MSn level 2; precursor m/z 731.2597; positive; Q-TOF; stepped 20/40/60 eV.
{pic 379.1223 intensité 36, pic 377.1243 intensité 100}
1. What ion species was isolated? [2M+Na]+
2. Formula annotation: C17H23ClN2O4
